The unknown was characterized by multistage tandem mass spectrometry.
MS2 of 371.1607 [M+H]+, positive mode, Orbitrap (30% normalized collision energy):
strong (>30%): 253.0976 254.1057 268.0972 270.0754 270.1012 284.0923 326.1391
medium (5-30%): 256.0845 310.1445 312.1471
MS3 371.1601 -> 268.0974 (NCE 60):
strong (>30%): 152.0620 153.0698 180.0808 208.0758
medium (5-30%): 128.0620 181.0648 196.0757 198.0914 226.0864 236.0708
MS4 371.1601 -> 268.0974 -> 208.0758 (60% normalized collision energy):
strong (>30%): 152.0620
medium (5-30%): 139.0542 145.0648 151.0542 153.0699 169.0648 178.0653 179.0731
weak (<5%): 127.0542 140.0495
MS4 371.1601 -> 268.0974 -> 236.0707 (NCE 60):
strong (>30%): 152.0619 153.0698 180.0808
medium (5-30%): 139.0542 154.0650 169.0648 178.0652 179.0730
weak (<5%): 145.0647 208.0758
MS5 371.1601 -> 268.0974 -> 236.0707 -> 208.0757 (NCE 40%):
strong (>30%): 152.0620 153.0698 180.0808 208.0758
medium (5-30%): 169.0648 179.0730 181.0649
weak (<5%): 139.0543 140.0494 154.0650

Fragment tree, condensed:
C20H23N2O5+ -(C4H9NO2)-> C16H14NO3+ -(C2H4O2)-> C14H10NO+
C20H23N2O5+ -(C4H9NO2)-> C16H14NO3+ -(CH4O)-> C15H10NO2+ -(CO)-> C14H10NO+
{"formula": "C20H22N2O5", "name": "Dehydronitrosonisoldipine", "smiles": "COC(=O)c1c(C)nc(C)c(C(=O)OCC(C)C)c1-c1ccccc1N=O"}
